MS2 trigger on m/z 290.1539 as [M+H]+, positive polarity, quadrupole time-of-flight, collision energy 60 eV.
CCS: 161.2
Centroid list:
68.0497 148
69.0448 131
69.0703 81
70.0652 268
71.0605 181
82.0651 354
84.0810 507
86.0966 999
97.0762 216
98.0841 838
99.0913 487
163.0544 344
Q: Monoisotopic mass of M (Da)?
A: 289.1460
Q: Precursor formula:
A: C12H24N3O3S+
Q: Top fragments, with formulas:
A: 99.0913 C5H11N2+; 98.0841 C5H10N2+; 86.0966 C5H12N+; 84.0810 C5H10N+; 82.0651 C5H8N+
Q: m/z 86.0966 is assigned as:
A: C5H12N+
Q: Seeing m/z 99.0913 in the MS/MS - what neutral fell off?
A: C7H13NO3S
Q: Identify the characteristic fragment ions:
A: 84.0810 = tetrahydropyridinium (piperidine type)
Q: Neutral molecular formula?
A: C12H23N3O3S
Q: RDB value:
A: 3
Q: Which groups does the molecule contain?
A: amide, sulfonamide, piperidine
Q: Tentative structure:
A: CC(=O)N1CCCN(S(=O)(=O)N2CCCCC2)CC1
